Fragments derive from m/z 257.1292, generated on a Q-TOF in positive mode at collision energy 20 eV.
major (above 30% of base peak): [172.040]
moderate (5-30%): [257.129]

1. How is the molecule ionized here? [M+H]+
2. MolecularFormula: C15H16N2O2
3. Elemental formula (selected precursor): C15H17N2O2+
4. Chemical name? 8-(piperidine-1-carbonyl)quinolin-2-ol
5. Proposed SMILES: O=C(c1cccc2ccc(O)nc12)N1CCCCC1
